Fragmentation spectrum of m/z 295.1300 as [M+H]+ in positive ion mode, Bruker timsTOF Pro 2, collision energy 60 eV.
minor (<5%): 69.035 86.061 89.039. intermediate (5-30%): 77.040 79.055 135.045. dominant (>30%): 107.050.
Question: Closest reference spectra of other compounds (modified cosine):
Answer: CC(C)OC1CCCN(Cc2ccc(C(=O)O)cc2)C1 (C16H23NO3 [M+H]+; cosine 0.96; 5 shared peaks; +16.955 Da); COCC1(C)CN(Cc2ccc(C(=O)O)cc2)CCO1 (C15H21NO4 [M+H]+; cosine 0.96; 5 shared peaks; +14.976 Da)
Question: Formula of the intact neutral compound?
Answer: C14H18N2O5
Question: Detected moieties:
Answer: carboxylic acid, methoxy, urea, benzene ring
Question: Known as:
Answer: rac-4-[({[(3R,4S)-4-methoxyoxolan-3-yl]carbamoyl}amino)methyl]benzoic acid
Question: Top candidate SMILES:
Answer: COC1COCC1NC(=O)NCc1ccc(C(=O)O)cc1
